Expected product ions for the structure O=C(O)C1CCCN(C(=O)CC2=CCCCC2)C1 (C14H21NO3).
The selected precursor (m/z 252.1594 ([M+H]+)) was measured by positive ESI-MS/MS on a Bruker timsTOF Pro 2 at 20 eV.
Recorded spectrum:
84.081,61 95.086,86 112.076,131 123.081,116 128.071,167 130.087,601 156.066,101 234.150,138 252.160,999
